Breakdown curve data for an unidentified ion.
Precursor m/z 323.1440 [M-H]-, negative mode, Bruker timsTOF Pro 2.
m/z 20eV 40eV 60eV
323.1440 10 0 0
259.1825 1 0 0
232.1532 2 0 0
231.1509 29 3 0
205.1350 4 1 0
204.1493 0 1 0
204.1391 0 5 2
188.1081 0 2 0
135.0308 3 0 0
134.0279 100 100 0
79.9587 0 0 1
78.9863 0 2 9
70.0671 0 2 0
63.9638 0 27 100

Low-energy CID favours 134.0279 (C4H8NO2S-), whereas high-energy CID favours 63.9638 (O2S-).
Question: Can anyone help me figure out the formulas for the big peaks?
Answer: 231.1509 C14H19N2O-, 134.0279 C4H8NO2S-, 63.9638 O2S-
Question: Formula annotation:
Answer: C16H24N2O3S
Question: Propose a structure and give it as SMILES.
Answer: CC(C)(CNC(=O)N1CCS(=O)(=O)CC1)Cc1ccccc1
Question: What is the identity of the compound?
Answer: N-(2,2-dimethyl-3-phenylpropyl)-1,1-dioxo-1lambda6-thiomorpholine-4-carboxamide
